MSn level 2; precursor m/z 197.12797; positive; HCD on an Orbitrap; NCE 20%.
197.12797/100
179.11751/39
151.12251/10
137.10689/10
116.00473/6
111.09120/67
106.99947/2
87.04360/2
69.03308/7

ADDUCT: [M+H]+
CANDIDATE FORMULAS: C5H17ClN6 (+1.9 ppm), C10H16N2O2 (-2.5 ppm)
FORMULA: C10H16N2O2
FRAGMENTS: 179.11751 C10H15N2O+; 151.12251 C9H15N2+; 111.09120 C6H11N2+
NEUTRAL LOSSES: H2O (water) to 179.11751, CH2O2 (formic acid (or H2O + CO)) to 151.12251
NAME: 3-(3,4,5-Trimethyl-pyrazol-1-yl)-butyric acid
SMILES: Cc1nn(C(C)CC(=O)O)c(C)c1C
